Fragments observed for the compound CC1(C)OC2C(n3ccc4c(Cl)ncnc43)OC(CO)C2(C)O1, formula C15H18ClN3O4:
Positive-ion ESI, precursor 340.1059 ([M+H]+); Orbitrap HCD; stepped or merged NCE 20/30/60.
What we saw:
MAJOR, above 30% of base peak: m/z 154.017 [C6H5ClN3+] 282.064 [C12H13ClN3O3+]
MODERATE, 5-30%: m/z 55.054 [C4H7+] 83.049 [C5H7O+] 111.044 [C6H7O2+] 118.040 [C6H4N3+] 129.055 [C6H9O3+] 136.051
MINOR, below 5%: m/z 99.044 [C5H7O2+] 340.106 [C15H19ClN3O4+]
